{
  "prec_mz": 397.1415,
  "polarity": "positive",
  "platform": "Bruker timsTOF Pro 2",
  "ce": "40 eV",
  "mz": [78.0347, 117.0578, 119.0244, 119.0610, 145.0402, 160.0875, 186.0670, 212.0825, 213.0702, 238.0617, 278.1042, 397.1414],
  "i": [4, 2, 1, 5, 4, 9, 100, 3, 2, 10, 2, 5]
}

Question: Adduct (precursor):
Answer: [M+H]+
Question: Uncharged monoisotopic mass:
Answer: 396.1335
Question: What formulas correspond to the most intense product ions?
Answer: 238.0617 C13H8N3O2+, 212.0825 C12H10N3O+, 186.0670 C10H8N3O+, 160.0875 C9H10N3+, 78.0347 C5H4N+
Question: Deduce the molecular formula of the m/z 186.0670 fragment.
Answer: C10H8N3O+
Question: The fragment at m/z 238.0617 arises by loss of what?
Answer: C9H9N3
Question: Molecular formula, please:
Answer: C22H16N6O2
Question: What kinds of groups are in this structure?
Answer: amide; nitrile; benzene ring; pyridine; pyrazole
Question: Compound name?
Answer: N-[6-(3-cyanophenoxy)pyridin-3-yl]-5-methyl-1-(pyridin-2-yl)-1H-pyrazole-4-carboxamide
Question: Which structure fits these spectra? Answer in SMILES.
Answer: C(=O)(Nc1ccc(Oc2cccc(C#N)c2)nc1)c1cnn(-c2ccccn2)c1C
